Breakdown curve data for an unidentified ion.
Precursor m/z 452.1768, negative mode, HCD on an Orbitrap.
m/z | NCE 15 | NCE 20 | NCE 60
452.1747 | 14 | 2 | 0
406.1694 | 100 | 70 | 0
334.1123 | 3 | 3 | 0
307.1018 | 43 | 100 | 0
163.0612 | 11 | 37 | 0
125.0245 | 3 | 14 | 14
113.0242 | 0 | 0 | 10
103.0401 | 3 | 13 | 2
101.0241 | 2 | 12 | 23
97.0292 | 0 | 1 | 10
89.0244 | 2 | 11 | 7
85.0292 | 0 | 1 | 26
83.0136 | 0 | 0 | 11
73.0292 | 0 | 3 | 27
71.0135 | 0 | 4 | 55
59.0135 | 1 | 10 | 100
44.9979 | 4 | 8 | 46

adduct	[M+HCOO]-
fragments	163.0612 C6H11O5-; 125.0245 C6H5O3-; 103.0401 C4H7O3-; 101.0241 C4H5O3-; 97.0292 C5H5O2-; 89.0244 C3H5O3-; 85.0292 C4H5O2-; 83.0136 C4H3O2-
formula	C17H29NO10
class	Organooxygen compounds / Carbohydrates and carbohydrate conjugates
smiles	CC(C)C(C#N)OC1OC(COC2OC(C)C(O)C(O)C2O)C(O)C(O)C1O
